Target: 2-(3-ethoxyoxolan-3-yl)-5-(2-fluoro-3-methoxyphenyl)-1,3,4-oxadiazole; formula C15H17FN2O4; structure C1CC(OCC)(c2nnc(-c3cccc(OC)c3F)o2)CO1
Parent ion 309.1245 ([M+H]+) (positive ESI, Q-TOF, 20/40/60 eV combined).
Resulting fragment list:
# +++ over 30%
87.044 [C4H7O2+]; 115.076 [C6H11O2+]; 195.057 [C9H8FN2O2+]; 309.125 [C15H18FN2O4+]
# ++ 5 to 30%
69.033 [C4H5O+]; 71.049 [C4H7O+]; 151.043; 153.036; 193.041 [C9H6FN2O2+]; 235.088 [C12H12FN2O2+]; 263.083 [C13H12FN2O3+]
# + up to 5%
125.040 [C7H6FO+]
